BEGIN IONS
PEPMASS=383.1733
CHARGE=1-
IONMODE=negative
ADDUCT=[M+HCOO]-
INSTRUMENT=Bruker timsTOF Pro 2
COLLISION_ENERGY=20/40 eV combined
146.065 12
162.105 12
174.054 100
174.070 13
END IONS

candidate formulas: C14H25F3N4S (-0.3 ppm), C19H22N4O2 (+2.4 ppm), C9H23FN10OS (-3.0 ppm), C18H26O6 (+6.4 ppm), C9H26N10S2 (-9.6 ppm); 38 CHNOPSFCl formulas within 10 ppm
formula: C19H22N4O2
fragments: 174.054 C10H8NO2-, 162.105 C9H12N3-
smiles: O=C(Nc1cccnc1N1CCCC1)NC1c2ccccc2CC1O
